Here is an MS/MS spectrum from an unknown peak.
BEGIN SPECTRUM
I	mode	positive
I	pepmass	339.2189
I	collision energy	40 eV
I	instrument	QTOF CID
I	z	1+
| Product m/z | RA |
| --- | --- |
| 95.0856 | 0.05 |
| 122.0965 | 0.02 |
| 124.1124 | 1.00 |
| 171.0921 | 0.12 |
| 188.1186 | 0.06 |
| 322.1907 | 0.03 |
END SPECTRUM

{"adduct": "[M+H]+", "formula": "C20H26N4O", "name": "rac-(3aR,7aS)-N-[2-(1-phenyl-1H-pyrazol-5-yl)ethyl]-octahydro-1H-indole-3a-carboxamide", "smiles": "O=C(NCCc1ccnn1-c1ccccc1)C12CCCCC1NCC2"}
